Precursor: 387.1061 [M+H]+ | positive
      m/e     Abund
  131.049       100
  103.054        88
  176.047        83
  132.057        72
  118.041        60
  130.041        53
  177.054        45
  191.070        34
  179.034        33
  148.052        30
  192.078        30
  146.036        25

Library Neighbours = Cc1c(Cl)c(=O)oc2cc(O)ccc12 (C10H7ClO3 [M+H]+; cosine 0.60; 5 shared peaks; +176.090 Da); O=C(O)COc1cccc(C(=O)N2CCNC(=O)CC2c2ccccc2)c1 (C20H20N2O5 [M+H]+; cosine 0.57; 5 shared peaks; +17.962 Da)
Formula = C20H18O8
Fragments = 176.047 C10H8O3+, 131.049 C9H7O+, 103.054 C8H7+
Rdbe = 12
Class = Lignans, neolignans and related compounds / Coumarinolignans
Smiles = COc1cc(C2Oc3cc4oc(=O)ccc4cc3OC2CO)cc(OC)c1O
Name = Moluccanin
Reported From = Aleurites moluccanus
Instrument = Orbitrap ID-X
Collision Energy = NCE 60%
